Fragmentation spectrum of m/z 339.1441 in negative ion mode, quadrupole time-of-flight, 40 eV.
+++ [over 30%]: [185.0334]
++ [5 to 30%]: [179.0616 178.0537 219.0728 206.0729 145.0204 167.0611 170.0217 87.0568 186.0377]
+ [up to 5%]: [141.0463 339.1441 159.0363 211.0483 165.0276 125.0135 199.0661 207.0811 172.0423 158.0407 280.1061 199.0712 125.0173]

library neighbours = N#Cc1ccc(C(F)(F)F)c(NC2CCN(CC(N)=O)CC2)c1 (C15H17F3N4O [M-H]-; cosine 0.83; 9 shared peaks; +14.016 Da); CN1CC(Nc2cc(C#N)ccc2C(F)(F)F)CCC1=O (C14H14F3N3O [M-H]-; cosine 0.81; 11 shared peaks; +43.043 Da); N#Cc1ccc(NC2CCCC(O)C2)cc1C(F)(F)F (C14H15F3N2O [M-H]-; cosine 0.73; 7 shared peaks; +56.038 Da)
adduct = [M-H]-
neutral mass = 340.1511
formula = C16H19F3N4O
smiles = C1CN(CC(=O)NC)CCC1Nc1cc(C#N)ccc1C(F)(F)F
name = 2-(4-{[5-cyano-2-(trifluoromethyl)phenyl]amino}piperidin-1-yl)-N-methylacetamide
